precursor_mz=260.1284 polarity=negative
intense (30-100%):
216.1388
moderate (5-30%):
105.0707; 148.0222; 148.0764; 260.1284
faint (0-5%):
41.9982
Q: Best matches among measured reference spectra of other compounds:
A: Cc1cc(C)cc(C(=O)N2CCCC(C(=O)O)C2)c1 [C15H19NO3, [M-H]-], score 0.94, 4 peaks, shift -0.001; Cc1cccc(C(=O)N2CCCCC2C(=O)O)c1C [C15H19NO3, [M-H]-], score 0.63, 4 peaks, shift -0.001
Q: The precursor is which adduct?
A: [M-H]-
Q: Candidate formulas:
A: C10H20ClN5O (+0.1 ppm), C10H19F4NO2 (+1.9 ppm), C13H21F2NS (-2.3 ppm), C8H16FN7O2 (+2.8 ppm), C15H19NO3 (-3.1 ppm); 6 CHNOPSFCl formulas within 5 ppm
Q: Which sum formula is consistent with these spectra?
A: C15H19NO3
Q: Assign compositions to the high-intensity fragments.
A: 216.1388 C14H18NO-, 148.0764 C9H10NO-, 105.0707 C8H9-, 41.9982 CNO-
Q: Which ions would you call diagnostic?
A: 41.9982 = cyanate
Q: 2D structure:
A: Cc1cccc(C)c1C(=O)N1CCCC(C(=O)O)C1
Q: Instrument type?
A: Orbitrap ID-X
Q: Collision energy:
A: NCE 30%
